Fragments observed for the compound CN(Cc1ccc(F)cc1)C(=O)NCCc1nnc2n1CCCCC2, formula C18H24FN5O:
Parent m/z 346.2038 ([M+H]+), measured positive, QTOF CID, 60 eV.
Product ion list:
96.0562 = 4, 97.0642 = 4, 108.0559 = 29, 109.0453 = 21, 109.0638 = 56, 122.0718 = 80, 135.0794 = 5, 136.0877 = 21, 149.0954 = 6, 150.1030 = 9, 151.0618 = 7, 151.1107 = 14, 152.0694 = 12, 164.1190 = 100, 165.0776 = 13, 207.1245 = 82
